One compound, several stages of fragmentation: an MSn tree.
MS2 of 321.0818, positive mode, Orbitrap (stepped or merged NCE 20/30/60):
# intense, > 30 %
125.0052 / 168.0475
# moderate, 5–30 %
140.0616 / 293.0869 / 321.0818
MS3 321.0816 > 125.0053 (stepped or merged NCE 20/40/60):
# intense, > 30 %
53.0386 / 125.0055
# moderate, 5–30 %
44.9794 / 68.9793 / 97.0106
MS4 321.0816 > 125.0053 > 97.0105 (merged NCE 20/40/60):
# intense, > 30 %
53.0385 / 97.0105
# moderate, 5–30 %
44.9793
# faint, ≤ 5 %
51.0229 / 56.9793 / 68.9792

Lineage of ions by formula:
C14H14FN4O2S+ -(C8H9FN4O)-> C6H5OS+ -(CO)-> C5H5S+
1. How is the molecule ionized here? [M+H]+
2. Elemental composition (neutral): C14H13FN4O2S
3. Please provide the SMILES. N1(C(=O)c2cc(C)cs2)CCN(c2ncc(F)cn2)C(=O)C1
